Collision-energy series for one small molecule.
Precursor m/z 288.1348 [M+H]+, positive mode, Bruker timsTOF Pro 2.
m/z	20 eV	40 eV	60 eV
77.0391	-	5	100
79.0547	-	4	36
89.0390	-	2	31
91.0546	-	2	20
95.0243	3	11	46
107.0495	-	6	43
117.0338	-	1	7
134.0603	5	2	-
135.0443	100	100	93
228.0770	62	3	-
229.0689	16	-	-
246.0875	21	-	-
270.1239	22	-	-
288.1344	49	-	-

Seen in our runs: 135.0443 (C8H7O2+) tops the low-energy scan, 77.0391 (C6H5+) tops the high-energy scan.
FORMULA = C15H17N3O3
SMILES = CCCn1nccc1C(=O)NCc1cccc(C(=O)O)c1
